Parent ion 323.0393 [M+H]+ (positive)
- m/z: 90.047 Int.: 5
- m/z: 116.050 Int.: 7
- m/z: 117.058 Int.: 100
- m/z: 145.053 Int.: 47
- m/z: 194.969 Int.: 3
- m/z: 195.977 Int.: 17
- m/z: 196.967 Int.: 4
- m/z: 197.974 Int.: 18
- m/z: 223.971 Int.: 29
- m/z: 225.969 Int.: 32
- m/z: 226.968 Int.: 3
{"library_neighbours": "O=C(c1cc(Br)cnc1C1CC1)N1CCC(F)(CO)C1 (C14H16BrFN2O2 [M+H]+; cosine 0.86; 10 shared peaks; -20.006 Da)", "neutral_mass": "322.0317", "formula": "C14H15BrN2O2", "smiles": "O=C(NC1C2COCC21)c1cc(Br)cnc1C1CC1", "instrument": "Bruker timsTOF Pro 2", "collision_energy": "40 eV", "ccs": "171.4"}
